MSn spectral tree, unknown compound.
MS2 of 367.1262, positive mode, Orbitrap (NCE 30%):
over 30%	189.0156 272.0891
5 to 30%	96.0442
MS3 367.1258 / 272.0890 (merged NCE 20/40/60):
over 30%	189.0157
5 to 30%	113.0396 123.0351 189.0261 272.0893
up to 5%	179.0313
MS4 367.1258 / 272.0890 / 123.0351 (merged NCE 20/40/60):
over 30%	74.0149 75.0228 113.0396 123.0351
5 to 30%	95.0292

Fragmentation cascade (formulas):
C18H18F3N2O3+, minus C5H5NO gives C13H13F3NO2+
Ion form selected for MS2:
[M+H]+
Which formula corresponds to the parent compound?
C18H17F3N2O3
Structure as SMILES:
O=C(c1ccc(OC(F)(F)F)cc1)N1CCCC(Oc2ccncc2)C1
